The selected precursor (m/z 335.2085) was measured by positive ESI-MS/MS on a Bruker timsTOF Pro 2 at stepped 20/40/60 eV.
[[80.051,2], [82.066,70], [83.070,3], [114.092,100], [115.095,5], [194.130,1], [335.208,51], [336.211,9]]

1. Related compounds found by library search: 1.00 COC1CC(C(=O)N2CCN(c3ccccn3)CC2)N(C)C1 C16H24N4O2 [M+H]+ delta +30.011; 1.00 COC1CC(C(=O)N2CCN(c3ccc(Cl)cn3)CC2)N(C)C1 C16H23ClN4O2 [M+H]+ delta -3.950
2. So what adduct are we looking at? [M+H]+
3. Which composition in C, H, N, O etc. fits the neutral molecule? C17H26N4O3
4. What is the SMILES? COc1ccnc(N2CCN(C(=O)C3CC(OC)CN3C)CC2)c1
